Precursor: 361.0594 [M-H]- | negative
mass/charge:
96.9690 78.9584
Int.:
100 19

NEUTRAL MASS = 362.0668
FORMULA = C16H15N2O6P
PRECURSOR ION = C16H14N2O6P-
RDBE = 11
SMILES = O=C1NC(c2ccccc2)(c2ccccc2)C(=O)N1COP(=O)(O)O
NAME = Fosphenytoin
INSTRUMENT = Orbitrap ID-X
COLLISION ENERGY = NCE 30%
